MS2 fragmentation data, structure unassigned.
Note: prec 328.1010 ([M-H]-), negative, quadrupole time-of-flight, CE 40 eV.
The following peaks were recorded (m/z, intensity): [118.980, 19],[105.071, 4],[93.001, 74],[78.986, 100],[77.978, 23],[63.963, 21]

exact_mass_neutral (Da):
329.1086
Write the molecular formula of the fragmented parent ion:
C18H18NO3S-
Formula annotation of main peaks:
118.980 C3H3O3S-; 93.001 C2H5O2S-; 78.986 CH3O2S-; 77.978 CH2O2S-; 63.963 O2S-
Which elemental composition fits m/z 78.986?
CH3O2S-
Determine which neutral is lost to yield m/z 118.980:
C15H15N
Composition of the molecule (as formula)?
C18H19NO3S
Unsaturation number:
10
List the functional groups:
amide; benzene ring
Identify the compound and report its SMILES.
CS(=O)(=O)CC(=O)N1Cc2ccccc2CC1c1ccccc1
